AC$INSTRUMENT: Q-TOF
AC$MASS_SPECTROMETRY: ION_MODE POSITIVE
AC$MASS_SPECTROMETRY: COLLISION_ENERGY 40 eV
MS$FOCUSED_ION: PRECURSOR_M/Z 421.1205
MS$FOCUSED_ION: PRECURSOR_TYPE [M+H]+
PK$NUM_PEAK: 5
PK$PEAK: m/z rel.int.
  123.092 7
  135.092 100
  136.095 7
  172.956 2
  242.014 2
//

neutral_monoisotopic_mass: 420.1120. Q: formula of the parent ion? C20H23Cl2N4O2+. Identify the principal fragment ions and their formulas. 135.092 C8H11N2+, 123.092 C7H11N2+. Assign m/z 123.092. C7H11N2+. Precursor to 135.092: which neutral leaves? C12H12Cl2N2O2. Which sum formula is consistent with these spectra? C20H22Cl2N4O2. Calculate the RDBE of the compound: 11. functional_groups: amide; benzene ring; pyrrolidine; imidazole; aryl chloride. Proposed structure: O=C(NCc1cnc2n1CCCC2)C1CCCN1C(=O)c1cc(Cl)cc(Cl)c1.
